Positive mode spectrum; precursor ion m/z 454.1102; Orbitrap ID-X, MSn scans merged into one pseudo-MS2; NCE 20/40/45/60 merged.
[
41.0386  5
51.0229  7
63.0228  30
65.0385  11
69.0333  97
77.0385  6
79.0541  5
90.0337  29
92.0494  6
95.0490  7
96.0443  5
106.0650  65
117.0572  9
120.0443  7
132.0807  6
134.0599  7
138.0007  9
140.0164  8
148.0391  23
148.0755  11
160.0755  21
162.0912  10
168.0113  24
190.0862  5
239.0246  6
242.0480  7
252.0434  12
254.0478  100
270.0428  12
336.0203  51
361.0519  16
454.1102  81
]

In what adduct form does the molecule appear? [M+H]+. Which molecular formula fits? C19H23N3O6S2. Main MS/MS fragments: 254.0478 C11H12NO4S+, 168.0113 C7H6NO2S+, 160.0755 C10H10NO+, 148.0391 C8H6NO2+, 106.0650 C7H8N+, 90.0337 C6H4N+, 69.0333 C4H5O+, 63.0228 C5H3+. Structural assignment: COc1ccc(N2C(=O)C(C)CS2(=O)=O)cc1S(=O)(=O)N(C)CCc1ccncc1.
